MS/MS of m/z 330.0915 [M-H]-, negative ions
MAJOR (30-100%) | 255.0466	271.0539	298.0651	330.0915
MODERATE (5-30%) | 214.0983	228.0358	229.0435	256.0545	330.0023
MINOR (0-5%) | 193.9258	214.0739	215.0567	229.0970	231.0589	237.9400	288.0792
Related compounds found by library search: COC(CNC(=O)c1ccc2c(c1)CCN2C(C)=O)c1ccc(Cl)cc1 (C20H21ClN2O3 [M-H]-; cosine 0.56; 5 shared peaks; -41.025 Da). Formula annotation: C16H17N3O3S. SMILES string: c12c(cccc1OC)CCCN2C(=O)c1csc(NC(C)=O)n1. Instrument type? Orbitrap ID-X. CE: 20% (normalized).
